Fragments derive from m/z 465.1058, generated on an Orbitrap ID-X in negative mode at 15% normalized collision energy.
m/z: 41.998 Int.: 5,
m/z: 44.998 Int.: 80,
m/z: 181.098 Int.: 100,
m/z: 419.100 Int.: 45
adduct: [M+HCOO]-
candidate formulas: C21H22ClFN2O2S (+0.3 ppm), C20H22FN2O3PS (+0.8 ppm), C26H19ClF2O (-3.9 ppm), C19H13FN8O3 (-4.4 ppm); 123 CHNOPSFCl formulas within 5 ppm
formula: C21H22ClFN2O2S
diagnostic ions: 41.998 = cyanate
smiles: CC(=O)NC1CCC(NC(=O)c2c(F)cccc2Sc2ccc(Cl)cc2)CC1
